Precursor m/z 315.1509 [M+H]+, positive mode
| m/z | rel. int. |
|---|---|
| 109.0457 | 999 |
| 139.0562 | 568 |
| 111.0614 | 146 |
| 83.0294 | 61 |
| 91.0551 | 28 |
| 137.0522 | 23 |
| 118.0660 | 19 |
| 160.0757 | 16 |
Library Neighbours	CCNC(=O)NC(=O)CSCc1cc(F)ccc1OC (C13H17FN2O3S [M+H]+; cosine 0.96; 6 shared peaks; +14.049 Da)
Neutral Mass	314.1431
Formula	C18H19FN2O2
Precursor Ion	C18H20FN2O2+
Fragments	139.0562 C8H8FO+; 111.0614 C7H8F+; 109.0457 C7H6F+
Groups	lactam, methoxy, secondary amine, benzene ring, aryl fluoride
Smiles	c1(OC)ccc(F)cc1CNCC1CC(=O)Nc2ccccc21
Name	4-({[(5-fluoro-2-methoxyphenyl)methyl]amino}methyl)-1,2,3,4-tetrahydroquinolin-2-one
Instrument	Bruker timsTOF Pro 2
Collision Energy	40 eV
Ccs	170.6
